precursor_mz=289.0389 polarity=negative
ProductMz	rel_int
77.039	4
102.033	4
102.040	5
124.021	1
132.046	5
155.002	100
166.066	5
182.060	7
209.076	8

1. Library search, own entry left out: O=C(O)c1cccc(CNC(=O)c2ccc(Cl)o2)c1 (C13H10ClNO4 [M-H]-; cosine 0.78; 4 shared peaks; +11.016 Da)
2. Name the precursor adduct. [M-H]-
3. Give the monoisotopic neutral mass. 290.0458
4. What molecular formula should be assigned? C14H11ClN2O3
5. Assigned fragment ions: 155.002 C6H4ClN2O-; 132.046 C8H6NO-; 102.033 C7H4N-; 77.039 C6H5-
6. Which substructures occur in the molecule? carboxylic acid, amide, benzene ring, pyridine, aryl chloride
7. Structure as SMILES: O=C(O)c1cccc(CNC(=O)c2ccc(Cl)cn2)c1
8. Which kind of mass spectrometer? Bruker timsTOF Pro 2
9. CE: 40 eV
10. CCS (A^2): 178.8
